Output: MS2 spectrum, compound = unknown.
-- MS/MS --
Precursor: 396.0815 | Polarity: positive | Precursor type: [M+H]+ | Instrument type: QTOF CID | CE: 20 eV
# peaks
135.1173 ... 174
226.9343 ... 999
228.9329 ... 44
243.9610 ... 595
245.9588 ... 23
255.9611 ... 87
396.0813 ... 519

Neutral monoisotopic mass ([M+H]+): 396.0815 - 1.0073 = 395.0742 Da
Allowing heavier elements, C18H22BrNO4 fits at +2.5 ppm (RDBE 8).
Sub-formulas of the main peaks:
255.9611 C9H7BrNO3+, loss of C9H16O
243.9610 C8H7BrNO3+, loss of C10H16O
226.9343 C8H4BrO3+, loss of C10H19NO
135.1173 C10H15+, loss of C8H8BrNO4
Product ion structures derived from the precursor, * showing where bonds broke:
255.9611 *CNC(=O)c1cc2c(cc1Br)OCO2
243.9610 *NC(=O)c1cc2c(cc1Br)OCO2
226.9343 *C(=O)c1cc2c(cc1Br)OCO2
The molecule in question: 6-bromo-N-{[1-(oxan-2-yl)cyclobutyl]methyl}-1,3-dioxaindane-5-carboxamide (C18H22BrNO4), SMILES O=C(NCC1(C2CCCCO2)CCC1)c1cc2c(cc1Br)OCO2.
The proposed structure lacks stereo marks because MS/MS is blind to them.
